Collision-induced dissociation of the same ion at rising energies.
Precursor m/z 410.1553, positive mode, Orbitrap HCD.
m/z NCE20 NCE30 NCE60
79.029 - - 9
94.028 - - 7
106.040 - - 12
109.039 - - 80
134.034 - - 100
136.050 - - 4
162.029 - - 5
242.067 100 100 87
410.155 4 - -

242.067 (C11H8N5O2+) is most intense at low collision energy but is overtaken by 134.034 (C6H4N3O+) at high collision energy.
Question: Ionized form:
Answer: [M+H]+
Question: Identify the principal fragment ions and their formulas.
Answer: 242.067 C11H8N5O2+; 134.034 C6H4N3O+; 109.039 C5H5N2O+; 106.040 C5H4N3+
Question: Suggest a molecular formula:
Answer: C17H18F3N7O2
Question: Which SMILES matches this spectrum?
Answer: c1cc2c(=O)[nH]c(-n3ncc(C(=O)N4CCN(CC(F)(F)F)CC4)c3C)nn2c1
